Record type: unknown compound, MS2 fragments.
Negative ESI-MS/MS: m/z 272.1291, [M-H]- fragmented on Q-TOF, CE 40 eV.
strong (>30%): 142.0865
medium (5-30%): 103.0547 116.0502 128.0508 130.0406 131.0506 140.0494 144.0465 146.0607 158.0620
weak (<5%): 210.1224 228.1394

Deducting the [M-H]- adduct from the precursor gives 272.1291 + 1.0073 = 273.1364 Da.
With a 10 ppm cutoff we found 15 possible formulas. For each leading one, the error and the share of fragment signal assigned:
C16H19NO3 -0.4 ppm, 98%
C9H16FN7O2 +5.2 ppm, 93%
C12H15N7O +9.4 ppm, 98%
The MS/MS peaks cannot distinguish C16H19NO3 from C12H15N7O. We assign C16H19NO3 (-0.4 ppm error, RDBE 8).
Main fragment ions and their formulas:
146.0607 C9H8NO-, loss of C7H10O2
142.0865 C7H12NO2-, loss of C9H6O
130.0406 C9H6O-, loss of C7H12NO2
116.0502 C8H6N-, loss of C8H12O3
103.0547 C8H7-, loss of C8H11NO3
Matched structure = rac-(3R,4R)-1-{bicyclo[4.2.0]octa-1,3,5-triene-7-carbonyl}-3,4-dimethylpyrrolidine-3-carboxylic acid, C16H19NO3, C1c2ccccc2C1C(=O)N1CC(C)C(C)(C(=O)O)C1
